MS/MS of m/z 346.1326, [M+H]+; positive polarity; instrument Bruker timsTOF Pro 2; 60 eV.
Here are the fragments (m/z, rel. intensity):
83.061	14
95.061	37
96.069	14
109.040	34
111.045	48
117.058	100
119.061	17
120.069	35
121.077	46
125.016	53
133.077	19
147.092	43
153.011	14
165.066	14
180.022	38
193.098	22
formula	C18H20ClN3O2
smiles	Cn1ccnc1C1OCCCC1C(=O)N1Cc2ccc(Cl)cc2C1
name	5-chloro-2-[(2R,3R)-2-(1-methyl-1H-imidazol-2-yl)oxane-3-carbonyl]-2,3-dihydro-1H-isoindole
